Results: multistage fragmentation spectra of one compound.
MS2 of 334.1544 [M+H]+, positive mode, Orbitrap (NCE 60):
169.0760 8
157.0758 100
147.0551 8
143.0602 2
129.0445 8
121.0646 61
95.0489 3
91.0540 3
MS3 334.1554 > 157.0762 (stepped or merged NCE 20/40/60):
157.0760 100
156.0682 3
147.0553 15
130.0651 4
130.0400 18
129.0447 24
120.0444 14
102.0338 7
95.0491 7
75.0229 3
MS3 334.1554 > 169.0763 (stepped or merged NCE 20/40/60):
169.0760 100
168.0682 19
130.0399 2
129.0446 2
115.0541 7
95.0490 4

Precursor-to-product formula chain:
C20H20N3O2+ -(C10H11NO2)-> C10H9N2+
C20H20N3O2+ -(C9H11NO2)-> C11H9N2+
Question: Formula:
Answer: C20H19N3O2
Question: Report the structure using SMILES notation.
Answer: COc1ccc(CC(=O)N2CC(c3cnc4ccccc4n3)C2)cc1
